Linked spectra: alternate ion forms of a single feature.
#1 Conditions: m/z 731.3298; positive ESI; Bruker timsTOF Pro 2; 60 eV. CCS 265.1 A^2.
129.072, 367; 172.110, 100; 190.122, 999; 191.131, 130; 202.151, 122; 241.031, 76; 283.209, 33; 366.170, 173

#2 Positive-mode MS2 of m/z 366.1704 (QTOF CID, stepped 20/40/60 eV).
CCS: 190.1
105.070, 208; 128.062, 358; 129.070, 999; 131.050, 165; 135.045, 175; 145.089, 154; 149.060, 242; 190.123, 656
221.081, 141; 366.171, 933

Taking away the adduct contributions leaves 365.1613 from 731.3298 as [2M+H]+, 365.1631 from 366.1704 as [M+H]+.
Question: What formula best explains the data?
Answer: C22H23NO4
Question: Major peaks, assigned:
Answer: from the [2M+H]+ precursor, 366.170 C22H24NO4+; 191.131 C12H17NO+; 190.122 C12H16NO+; 172.110 C12H14N+; 129.072 C10H9+
Question: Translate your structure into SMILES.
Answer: O=C(O)c1ccc(CCC(=O)N2CCOC3(CCc4ccccc43)C2)cc1
